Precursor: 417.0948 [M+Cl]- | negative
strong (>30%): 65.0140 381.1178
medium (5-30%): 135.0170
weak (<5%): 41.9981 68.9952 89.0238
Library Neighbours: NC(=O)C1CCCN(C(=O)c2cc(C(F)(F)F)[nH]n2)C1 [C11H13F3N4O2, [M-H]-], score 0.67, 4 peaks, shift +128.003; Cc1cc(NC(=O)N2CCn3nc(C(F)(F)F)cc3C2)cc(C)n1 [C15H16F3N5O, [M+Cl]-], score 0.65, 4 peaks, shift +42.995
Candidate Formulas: C17H17F3N4O3 (+0.3 ppm), C14H22Cl2F2N6 (+0.8 ppm), C10H23ClF3N6O2P (-1.8 ppm); 72 CHNOPSFCl formulas within 5 ppm
Formula: C17H17F3N4O3
Fragments: 381.1178 C17H16F3N4O3-; 135.0170 C4H2F3N2-; 65.0140 C3HN2-
Smiles: Cc1c(NC(=O)c2cc(C(F)(F)F)[nH]n2)cccc1C(=O)N1CCOCC1
Instrument: Orbitrap ID-X
Collision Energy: merged NCE 15/20/60
